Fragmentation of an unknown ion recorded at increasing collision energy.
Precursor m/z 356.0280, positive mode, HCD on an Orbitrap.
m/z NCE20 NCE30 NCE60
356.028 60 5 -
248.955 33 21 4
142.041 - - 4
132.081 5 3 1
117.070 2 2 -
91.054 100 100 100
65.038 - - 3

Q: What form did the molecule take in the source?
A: [M+H]+
Q: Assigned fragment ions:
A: 248.955 C11H6BrO2+, 91.054 C7H7+
Q: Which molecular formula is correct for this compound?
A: C18H14BrNO2
Q: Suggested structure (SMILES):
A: O=C(NCc1ccccc1)C1=Cc2cc(Br)ccc2OC=C1
